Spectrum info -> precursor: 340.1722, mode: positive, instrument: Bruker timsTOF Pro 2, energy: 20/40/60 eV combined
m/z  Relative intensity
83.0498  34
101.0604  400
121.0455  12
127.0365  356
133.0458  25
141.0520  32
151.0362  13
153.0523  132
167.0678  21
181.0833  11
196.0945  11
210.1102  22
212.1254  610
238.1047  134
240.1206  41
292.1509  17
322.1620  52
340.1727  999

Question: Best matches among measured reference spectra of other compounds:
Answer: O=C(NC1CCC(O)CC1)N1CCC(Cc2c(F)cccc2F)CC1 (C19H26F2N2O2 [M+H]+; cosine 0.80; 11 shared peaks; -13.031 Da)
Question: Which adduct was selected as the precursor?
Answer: [M+H]+
Question: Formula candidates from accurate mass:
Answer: C18H23F2NO3 (+1.0 ppm), C16H25F4NS (+1.6 ppm), C16H23ClFN5 (+6.8 ppm), C13H21F4N5O (-9.7 ppm); 35 CHNOPSFCl formulas within 10 ppm
Question: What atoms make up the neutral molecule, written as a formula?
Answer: C18H23F2NO3
Question: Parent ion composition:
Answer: C18H24F2NO3+
Question: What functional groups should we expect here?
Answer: amide, alcohol, benzene ring, piperidine, aryl fluoride
Question: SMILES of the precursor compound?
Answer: O=C(N1CCC(Cc2cc(F)ccc2F)CC1)C1(CO)CCCO1
